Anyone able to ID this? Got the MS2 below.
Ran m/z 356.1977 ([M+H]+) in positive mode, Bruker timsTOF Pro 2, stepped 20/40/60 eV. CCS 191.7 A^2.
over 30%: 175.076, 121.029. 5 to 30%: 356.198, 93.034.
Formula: C20H25N3O3
Smiles: Cc1nnc(C2CCCN(C(=O)c3ccc(OC4CCC4)cc3)C2C)o1
